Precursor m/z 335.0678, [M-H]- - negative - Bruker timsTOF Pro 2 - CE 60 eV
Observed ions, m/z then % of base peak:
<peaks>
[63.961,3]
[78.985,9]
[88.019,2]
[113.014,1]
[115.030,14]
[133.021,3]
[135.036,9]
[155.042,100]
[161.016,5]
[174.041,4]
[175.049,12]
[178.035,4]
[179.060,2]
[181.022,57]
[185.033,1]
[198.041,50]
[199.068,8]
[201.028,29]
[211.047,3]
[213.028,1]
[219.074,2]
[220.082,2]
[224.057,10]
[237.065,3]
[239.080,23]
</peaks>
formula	C13H15F3N2O3S
name	N-[2-methanesulfonamido-5-(trifluoromethyl)phenyl]-2-methylcyclopropane-1-carboxamide
smiles	CC1CC1C(=O)Nc1cc(C(F)(F)F)ccc1NS(C)(=O)=O
